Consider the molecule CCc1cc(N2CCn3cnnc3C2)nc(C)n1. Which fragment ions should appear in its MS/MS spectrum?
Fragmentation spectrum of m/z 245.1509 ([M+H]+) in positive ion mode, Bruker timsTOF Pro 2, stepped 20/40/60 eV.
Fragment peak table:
HIGH, >30%: m/z 191.1297 245.1516 [C12H17N6+]
MID, 5-30%: m/z 107.0616 [C6H7N2+] 122.0845 [C7H10N2+] 123.0919 [C7H11N2+] 137.1083 150.1048 [C8H12N3+] 164.1190 [C9H14N3+]
LOW, <5%: m/z 80.0501 97.0770 121.0773 [C7H9N2+] 136.1001 149.0953 [C8H11N3+] 149.1083 [C9H13N2+] 151.1105 [C8H13N3+] 162.1035 [C9H12N3+] 217.1460
Collision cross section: 162.9
